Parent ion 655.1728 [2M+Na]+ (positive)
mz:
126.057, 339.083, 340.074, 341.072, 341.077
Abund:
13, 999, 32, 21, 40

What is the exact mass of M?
316.0915
What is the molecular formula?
C13H20N2O3S2
Proposed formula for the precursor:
C26H40N4NaO6S4+
Determine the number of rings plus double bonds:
5
What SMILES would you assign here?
CCS(=O)(=O)N1CCC(NC(=O)Cc2cccs2)CC1
Exam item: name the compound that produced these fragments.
N-[1-(ethanesulfonyl)piperidin-4-yl]-2-(thiophen-2-yl)acetamide
Which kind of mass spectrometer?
Bruker timsTOF Pro 2
CE:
40 eV
Collision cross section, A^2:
246.0
